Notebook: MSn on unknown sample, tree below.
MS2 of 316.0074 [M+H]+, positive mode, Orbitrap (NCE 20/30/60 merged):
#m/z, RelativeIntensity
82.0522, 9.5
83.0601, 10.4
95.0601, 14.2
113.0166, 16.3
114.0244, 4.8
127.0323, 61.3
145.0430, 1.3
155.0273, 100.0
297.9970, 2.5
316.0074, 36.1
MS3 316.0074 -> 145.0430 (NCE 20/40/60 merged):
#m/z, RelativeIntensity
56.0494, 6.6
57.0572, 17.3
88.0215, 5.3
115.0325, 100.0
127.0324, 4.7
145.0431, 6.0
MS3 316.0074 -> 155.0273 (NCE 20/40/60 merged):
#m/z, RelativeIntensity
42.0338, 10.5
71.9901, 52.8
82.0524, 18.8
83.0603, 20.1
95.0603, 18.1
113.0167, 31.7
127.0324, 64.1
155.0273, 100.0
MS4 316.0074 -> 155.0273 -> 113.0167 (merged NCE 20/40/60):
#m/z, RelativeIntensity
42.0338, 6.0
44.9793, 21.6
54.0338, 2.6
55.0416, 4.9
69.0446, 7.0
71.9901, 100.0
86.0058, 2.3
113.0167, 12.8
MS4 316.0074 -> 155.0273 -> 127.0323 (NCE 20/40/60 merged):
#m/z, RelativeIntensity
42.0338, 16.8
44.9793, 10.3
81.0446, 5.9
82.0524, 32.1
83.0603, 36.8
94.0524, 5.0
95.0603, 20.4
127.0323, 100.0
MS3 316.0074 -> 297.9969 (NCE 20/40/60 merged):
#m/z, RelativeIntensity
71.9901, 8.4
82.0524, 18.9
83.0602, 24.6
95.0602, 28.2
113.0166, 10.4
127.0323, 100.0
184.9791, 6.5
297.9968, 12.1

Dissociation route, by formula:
C12H12Cl2N3OS+ -(C6H5Cl2N)-> C6H7N2OS+ -(C2H2O)-> C4H5N2S+
C12H12Cl2N3OS+ -(C6H5Cl2N)-> C6H7N2OS+ -(CO)-> C5H7N2S+
C12H12Cl2N3OS+ -(H2O)-> C12H10Cl2N3S+
{"formula": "C12H11Cl2N3OS", "smiles": "c1(SCC(=O)Nc2cc(Cl)ccc2Cl)nccn1C"}
